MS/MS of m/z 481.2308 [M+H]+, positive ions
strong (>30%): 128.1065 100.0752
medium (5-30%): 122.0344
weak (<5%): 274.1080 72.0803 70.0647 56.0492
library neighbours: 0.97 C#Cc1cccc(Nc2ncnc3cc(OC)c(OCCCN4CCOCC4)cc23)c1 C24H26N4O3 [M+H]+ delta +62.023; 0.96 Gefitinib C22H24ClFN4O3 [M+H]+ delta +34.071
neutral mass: 480.2234
candidate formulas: C23H28N8O4 (+0.4 ppm), C13H34FN8O8P (+2.9 ppm), C22H32N4O8 (+3.1 ppm); 117 CHNOPSFCl formulas within 5 ppm
formula: C23H28N8O4
precursor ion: C23H29N8O4+
fragments: 128.1065 C7H14NO+; 122.0344 C5H4N3O+; 100.0752 C5H10NO+; 70.0647 C4H8N+
diagnostic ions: 100.0752 = methylene-morpholinium
class: Benzodiazines
name: Copanlisib
smiles: COc1c(OCCCN2CCOCC2)ccc2c3n(c(=NC(=O)c4cnc(N)nc4)nc12)CCN3
instrument: Orbitrap ID-X
collision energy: 60% (normalized)
